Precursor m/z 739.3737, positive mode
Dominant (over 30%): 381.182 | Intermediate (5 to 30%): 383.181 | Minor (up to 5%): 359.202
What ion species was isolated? [2M+Na]+. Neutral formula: C17H30N2O4S. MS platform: Bruker timsTOF Pro 2. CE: stepped 20/40/60 eV. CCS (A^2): 254.0.
